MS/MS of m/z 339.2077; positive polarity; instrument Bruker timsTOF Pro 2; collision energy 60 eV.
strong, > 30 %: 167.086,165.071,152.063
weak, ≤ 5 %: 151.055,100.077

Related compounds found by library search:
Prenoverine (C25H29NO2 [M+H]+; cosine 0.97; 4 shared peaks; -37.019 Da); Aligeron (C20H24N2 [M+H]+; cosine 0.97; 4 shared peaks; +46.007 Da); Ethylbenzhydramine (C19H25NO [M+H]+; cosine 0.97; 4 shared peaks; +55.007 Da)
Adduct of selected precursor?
[M+H]+
Formula:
C21H26N2O2
What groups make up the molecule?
amide, tertiary amine, benzene ring, morpholine
SMILES:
C1COCCN1CCCNC(=O)C(c1ccccc1)c1ccccc1
